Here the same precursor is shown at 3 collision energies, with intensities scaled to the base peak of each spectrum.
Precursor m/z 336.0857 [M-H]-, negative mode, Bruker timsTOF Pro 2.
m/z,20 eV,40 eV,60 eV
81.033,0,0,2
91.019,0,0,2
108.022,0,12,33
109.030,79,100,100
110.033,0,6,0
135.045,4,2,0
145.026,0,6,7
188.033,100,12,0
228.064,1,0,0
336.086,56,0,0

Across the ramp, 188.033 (C8H5F3NO-) is the base peak at the low end and 109.030 (C6H5O2-) at the high end.
{"fragments": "188.033 C8H5F3NO-, 109.030 C6H5O2-, 108.022 C6H4O2-", "formula": "C17H14F3NO3", "smiles": "O=C(NCC1COc2ccccc2O1)c1ccc(C(F)(F)F)cc1"}
